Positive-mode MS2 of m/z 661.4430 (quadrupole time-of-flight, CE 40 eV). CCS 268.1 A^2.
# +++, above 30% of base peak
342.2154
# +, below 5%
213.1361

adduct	[2M+Na]+
neutral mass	319.2260
formula	C18H29N3O2
fragments	342.2154 C18H29N3NaO2+, 213.1361 C12H18N2Na+
rdbe	6
groups	methoxy, primary amine, urea, benzene ring, piperidine
smiles	CCC(COC)NC(=O)N1CCC(CN)(c2ccccc2)CC1
name	4-(aminomethyl)-N-(1-methoxybutan-2-yl)-4-phenylpiperidine-1-carboxamide
